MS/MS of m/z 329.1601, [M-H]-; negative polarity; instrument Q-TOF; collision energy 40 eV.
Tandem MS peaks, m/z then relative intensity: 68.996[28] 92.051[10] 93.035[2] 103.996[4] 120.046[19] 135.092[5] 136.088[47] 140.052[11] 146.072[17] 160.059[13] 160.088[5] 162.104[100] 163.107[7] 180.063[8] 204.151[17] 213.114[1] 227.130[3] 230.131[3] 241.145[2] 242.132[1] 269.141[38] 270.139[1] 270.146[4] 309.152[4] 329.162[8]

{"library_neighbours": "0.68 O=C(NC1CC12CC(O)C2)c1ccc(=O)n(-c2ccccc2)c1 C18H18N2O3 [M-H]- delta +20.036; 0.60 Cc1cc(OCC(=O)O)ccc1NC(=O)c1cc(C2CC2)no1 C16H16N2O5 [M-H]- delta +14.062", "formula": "C15H21F3N4O", "precursor_ion": "C15H20F3N4O-", "fragments": "269.141 C15H17N4O-; 162.104 C9H12N3-; 136.088 C7H10N3-", "smiles": "C(F)(F)(F)CNC(=O)C1CCCN(c2nc(C)nc(C)c2C)C1", "name": "N-(2,2,2-trifluoroethyl)-1-(2,5,6-trimethylpyrimidin-4-yl)piperidine-3-carboxamide"}
